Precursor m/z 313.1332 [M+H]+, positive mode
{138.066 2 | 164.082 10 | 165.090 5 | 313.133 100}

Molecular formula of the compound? C13H20N4O3S
Precursor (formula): C13H21N4O3S+
Substructure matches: methoxy; sulfonamide; pyrimidine
Molecular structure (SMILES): COc1ccnc(N2CC(CN(C)S(=O)(=O)C3CC3)C2)n1
MS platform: Orbitrap ID-X
Energy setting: NCE 20
